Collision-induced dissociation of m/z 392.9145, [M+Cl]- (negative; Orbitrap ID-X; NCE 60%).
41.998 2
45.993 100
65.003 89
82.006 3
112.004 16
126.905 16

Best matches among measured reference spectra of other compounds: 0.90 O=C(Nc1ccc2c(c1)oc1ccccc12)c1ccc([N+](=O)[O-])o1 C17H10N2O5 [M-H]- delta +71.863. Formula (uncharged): C11H7IN2O4. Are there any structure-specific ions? 126.905 = iodide. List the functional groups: amide; nitro; benzene ring; furan. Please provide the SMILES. c1cc([N+](=O)[O-])oc1C(=O)Nc1ccc(I)cc1.
